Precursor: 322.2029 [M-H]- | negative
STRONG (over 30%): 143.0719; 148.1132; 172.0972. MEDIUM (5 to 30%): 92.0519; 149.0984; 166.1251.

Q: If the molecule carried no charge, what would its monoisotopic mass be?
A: 323.2097
Q: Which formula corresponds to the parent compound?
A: C18H29NO4
Q: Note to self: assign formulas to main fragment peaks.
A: 166.1251 C10H16NO-; 149.0984 C10H13O-; 148.1132 C10H14N-; 143.0719 C7H11O3-; 92.0519 C6H6N-
Q: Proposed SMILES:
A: C1(C)(C)CCC(=CC(=O)NCC(C(=O)O)C2CCOCC2)CC1
Q: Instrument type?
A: Bruker timsTOF Pro 2
Q: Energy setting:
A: 60 eV
Q: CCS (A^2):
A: 190.8
